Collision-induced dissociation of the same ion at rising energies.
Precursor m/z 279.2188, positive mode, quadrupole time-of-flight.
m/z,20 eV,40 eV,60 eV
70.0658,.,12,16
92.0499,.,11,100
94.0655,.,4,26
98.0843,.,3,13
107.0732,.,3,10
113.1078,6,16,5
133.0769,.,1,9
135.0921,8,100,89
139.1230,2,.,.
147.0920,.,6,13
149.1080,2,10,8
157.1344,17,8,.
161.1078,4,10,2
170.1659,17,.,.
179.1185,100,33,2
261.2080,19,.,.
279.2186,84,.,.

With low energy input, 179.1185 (C10H15N2O+) is the prominent product ion; with high energy input, 92.0499 (C6H6N+) is.
Q: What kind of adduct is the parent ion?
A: [M+H]+
Q: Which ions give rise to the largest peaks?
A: 261.2080 C15H25N4+, 179.1185 C10H15N2O+, 170.1659 C9H20N3+, 161.1078 C10H13N2+, 157.1344 C8H17N2O+, 149.1080 C9H13N2+, 147.0920 C9H11N2+, 135.0921 C8H11N2+
Q: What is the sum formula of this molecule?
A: C15H26N4O
Q: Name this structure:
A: 1-[methyl(6-methylpyridin-2-yl)amino]-3-(4-methylpiperazin-1-yl)propan-2-ol
Q: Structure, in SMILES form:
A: Cc1cccc(N(C)CC(O)CN2CCN(C)CC2)n1
